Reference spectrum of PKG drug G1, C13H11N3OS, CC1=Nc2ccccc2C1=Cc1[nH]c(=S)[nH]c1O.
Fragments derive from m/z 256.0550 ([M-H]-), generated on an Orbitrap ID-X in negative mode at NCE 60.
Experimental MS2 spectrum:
[181.0765 4]
[130.0658 10] C9H8N-
[57.9752 100]
[41.9981 15]
